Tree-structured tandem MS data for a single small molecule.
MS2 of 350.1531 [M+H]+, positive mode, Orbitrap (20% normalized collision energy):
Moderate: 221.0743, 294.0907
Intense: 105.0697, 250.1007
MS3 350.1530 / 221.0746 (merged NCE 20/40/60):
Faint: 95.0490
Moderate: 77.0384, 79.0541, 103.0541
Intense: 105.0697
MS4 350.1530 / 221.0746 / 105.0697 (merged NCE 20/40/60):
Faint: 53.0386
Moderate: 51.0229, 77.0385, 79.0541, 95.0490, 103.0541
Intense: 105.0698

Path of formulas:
C17H24N3O3S+, minus C6H11NO2 gives C11H13N2OS+, minus C3H4N2OS gives C8H9+
Q: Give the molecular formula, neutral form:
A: C17H23N3O3S
Q: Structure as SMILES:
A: Cc1ccccc1CSc1nnc(CCNC(=O)OC(C)(C)C)o1
